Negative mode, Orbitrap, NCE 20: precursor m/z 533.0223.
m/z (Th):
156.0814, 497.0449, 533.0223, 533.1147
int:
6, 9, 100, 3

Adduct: [M-H]-
Formula: C25H18Cl3FN2O4
Neutral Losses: ClH (hydrogen chloride) to 497.0449
Name: Safusidenib
Smiles: c12cccc(C=CC(=O)O)c1c(C)cn2C(=O)c1c(-c2c(Cl)cc(Cl)cc2Cl)noc1C(C)(C)F
